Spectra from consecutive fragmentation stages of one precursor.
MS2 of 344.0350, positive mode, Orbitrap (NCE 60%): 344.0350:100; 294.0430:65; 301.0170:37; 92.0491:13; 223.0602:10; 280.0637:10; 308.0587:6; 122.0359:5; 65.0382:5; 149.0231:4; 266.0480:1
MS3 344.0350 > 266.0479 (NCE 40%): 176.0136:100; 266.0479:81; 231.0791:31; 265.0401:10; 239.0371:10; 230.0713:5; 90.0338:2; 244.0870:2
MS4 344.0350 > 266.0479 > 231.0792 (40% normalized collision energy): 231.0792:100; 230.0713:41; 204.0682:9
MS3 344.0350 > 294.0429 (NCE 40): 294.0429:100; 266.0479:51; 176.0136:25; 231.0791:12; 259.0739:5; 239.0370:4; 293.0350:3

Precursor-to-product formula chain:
C17H12Cl2N3O+ -(C2H3ClO)-> C15H9ClN3+ -(Cl)-> C15H9N3+
C17H12Cl2N3O+ -(CH3Cl)-> C16H9ClN3O+
Adduct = [M+H]+
Formula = C17H11Cl2N3O
Smiles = Cn1c(=O)c(-c2nc3ccccc3[nH]2)c(Cl)c2cc(Cl)ccc21
